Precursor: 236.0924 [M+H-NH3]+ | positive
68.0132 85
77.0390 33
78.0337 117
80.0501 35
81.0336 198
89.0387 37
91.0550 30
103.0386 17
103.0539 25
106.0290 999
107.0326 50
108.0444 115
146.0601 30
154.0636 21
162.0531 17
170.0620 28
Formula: C12H16N2O4
Precursor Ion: C12H14NO4+
Fragments: 108.0444 C6H6NO+, 106.0290 C6H4NO+, 81.0336 C5H5O+, 80.0501 C5H6N+, 78.0337 C5H4N+
Diagnostic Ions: 77.0390 = phenyl
Groups: amide; phenol; alcohol; benzene ring
Smiles: CC(C)C(O)C(=O)Nc1ccc(O)cc1C(N)=O
Instrument: Bruker timsTOF Pro 2
Collision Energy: 60 eV
Ccs: 150.9
